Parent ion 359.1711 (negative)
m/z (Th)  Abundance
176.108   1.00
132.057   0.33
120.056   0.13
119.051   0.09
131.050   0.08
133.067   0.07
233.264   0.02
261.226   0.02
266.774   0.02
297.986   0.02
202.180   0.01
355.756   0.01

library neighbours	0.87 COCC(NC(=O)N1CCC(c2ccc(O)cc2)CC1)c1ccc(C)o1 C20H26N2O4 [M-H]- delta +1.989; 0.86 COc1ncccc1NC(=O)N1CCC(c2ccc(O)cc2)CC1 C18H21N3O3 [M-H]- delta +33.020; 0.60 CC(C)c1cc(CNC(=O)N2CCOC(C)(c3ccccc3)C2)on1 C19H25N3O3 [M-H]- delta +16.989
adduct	[M+HCOO]-
candidate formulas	C12H23ClN8 (-1.7 ppm), C11H27ClN4O4 (+2.6 ppm), C17H22N4O2 (-4.4 ppm), C12H28ClFN4S (+6.9 ppm), C14H23FN4O3 (-8.0 ppm); 29 CHNOPSFCl formulas within 10 ppm
formula	C17H22N4O2
fragments	176.108 C11H14NO-, 133.067 C9H9O-, 131.050 C9H7O-, 120.056 C6H6N3-, 119.051 C8H7O-
smiles	N1(C(=O)NCc2c[nH]nc2C)CCC(c2ccc(O)cc2)CC1
instrument	Bruker timsTOF Pro 2
collision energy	60 eV
ccs	243.8
